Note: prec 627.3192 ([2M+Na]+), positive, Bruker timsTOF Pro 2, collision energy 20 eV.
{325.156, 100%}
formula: C15H19FN6
fragments: 325.156 C15H19FN6Na+
